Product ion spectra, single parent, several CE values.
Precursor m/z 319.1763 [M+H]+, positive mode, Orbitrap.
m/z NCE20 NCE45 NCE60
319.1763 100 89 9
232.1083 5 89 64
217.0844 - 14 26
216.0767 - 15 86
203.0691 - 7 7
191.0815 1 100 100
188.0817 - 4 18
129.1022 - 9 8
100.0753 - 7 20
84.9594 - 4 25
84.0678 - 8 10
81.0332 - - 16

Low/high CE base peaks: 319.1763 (C16H23N4O3+) / 191.0815 (C10H11N2O2+).
What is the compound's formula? C16H22N4O3. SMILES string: COc1cc2ncnc(N3CCN(CCO)CC3)c2cc1OC.
